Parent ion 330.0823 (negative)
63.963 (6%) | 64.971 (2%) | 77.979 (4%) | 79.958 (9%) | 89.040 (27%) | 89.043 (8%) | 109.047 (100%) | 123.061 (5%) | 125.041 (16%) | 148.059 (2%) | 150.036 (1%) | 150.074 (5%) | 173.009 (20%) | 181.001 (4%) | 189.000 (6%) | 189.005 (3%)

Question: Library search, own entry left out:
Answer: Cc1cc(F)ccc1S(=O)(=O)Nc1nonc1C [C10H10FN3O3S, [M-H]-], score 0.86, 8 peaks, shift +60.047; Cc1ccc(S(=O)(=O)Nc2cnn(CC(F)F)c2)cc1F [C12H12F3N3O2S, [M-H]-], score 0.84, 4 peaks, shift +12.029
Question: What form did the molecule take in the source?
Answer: [M-H]-
Question: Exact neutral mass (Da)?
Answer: 331.0890
Question: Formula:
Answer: C14H18FNO5S
Question: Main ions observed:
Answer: 173.009 C7H6FO2S-; 109.047 C7H6F-; 89.040 C7H5-; 79.958 O3S-; 63.963 O2S-
Question: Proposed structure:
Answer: Cc1ccc(S(=O)(=O)N2CC(C)(C)OCC2C(=O)O)cc1F
Question: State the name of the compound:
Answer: 4-(3-fluoro-4-methylbenzenesulfonyl)-6,6-dimethylmorpholine-3-carboxylic acid
Question: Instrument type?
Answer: Bruker timsTOF Pro 2
Question: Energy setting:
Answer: 60 eV
Question: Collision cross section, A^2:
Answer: 173.9
